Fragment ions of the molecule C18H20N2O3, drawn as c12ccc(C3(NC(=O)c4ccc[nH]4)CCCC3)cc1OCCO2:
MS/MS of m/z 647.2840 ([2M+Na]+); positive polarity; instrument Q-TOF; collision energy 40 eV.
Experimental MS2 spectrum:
335.1373:100[C18H20N2NaO3+] 203.1055:23[C13H15O2+] 133.0382:14[C5H6N2NaO+]
Ion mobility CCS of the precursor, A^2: 287.4
